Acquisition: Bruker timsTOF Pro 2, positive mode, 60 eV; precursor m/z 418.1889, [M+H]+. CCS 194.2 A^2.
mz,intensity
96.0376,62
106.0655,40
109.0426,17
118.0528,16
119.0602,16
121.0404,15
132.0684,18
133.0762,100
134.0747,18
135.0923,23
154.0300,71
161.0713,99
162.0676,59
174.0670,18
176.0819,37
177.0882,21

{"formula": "C20H24FN5O4", "smiles": "C1(c2n[nH]cc2C(=O)N2CCOCC2)CCCN(Cc2c(F)cccc2[N+](=O)[O-])C1"}
